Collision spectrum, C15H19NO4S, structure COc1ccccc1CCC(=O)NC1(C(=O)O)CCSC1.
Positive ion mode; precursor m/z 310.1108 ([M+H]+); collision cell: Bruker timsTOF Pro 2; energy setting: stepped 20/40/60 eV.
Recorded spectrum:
strong (>30%): 121.0652 [C8H9O+] 91.0551 [C7H7+] 135.0810 [C9H11O+] 148.0433 [C5H10NO2S+]
medium (5-30%): 163.0759 [C10H11O2+] 131.0167 [C5H7O2S+] 102.0379 [C4H8NS+] 105.0706 [C8H9+] 85.0114 [C4H5S+] 93.0708 [C7H9+]
weak (<5%): 87.0271 [C4H7S+] 103.0550 [C8H7+] 77.0392 [C6H5+] 310.1116 [C15H20NO4S+] 79.0547 [C6H7+]
